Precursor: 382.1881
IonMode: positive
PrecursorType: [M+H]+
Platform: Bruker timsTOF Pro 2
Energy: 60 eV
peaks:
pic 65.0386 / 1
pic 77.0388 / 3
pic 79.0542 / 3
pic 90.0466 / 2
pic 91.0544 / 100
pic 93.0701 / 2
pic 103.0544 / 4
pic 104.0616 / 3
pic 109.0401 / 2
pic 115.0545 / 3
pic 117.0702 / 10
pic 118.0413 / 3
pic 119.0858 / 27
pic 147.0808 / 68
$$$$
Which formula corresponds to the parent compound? C20H23N5O3
Suggested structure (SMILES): CCCc1ccc(C(=O)N2CCOCC2c2noc(-c3cnn(C)c3)n2)cc1
